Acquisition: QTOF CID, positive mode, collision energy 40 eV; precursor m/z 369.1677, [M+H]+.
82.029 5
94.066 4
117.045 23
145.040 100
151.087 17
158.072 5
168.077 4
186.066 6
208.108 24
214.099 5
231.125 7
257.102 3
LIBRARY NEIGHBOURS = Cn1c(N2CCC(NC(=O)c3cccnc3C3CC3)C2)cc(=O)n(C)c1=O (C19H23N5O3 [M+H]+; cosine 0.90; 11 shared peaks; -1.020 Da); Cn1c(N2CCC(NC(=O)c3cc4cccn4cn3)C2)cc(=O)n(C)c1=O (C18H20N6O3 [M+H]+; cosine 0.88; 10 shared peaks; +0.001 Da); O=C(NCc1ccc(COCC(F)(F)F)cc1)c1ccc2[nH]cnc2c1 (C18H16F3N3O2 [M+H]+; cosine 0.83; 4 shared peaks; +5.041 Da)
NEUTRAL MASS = 368.1597
FORMULA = C18H20N6O3
SMILES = Cn1c(N2CCC(NC(=O)c3ccn4nccc4c3)C2)cc(=O)n(C)c1=O
